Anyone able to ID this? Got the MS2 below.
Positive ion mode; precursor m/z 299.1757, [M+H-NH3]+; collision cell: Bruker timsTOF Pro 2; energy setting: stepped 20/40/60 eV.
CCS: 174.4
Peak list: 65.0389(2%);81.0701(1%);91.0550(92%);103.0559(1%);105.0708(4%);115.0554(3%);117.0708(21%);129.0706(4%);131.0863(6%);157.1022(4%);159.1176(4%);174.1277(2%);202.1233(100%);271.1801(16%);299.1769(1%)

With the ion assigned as [M+H-NH3]+, the free molecule has mass 299.1757 + 16.0193 = 315.1950.
Candidates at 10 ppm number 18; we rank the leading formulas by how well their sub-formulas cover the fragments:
C18H25N3O2 +0.9 ppm, 100%
C11H22FN9O +5.8 ppm, 100%
C14H21N9 +9.5 ppm, 94%
Equal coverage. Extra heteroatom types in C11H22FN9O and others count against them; C18H25N3O2 stands (+0.9 ppm, RDBE 8).
Main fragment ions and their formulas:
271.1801 C17H23N2O+, loss of carbon monoxide (CO)
202.1233 C13H16NO+, loss of C5H7NO
131.0863 C10H11+, loss of C8H12N2O2
117.0708 C9H9+, loss of C9H14N2O2
91.0550 C7H7+, loss of C11H16N2O2; benzyl/tropylium
Fragment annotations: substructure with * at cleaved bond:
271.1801 *C1CCCN1C(=O)N1CCC(Cc2ccccc2)CC1
202.1233 *C(=O)N1CCC(Cc2ccccc2)CC1
91.0550 *Cc1ccccc1
Assigned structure NC(=O)C1CCCN1C(=O)N1CCC(Cc2ccccc2)CC1; molecular formula C18H25N3O2.
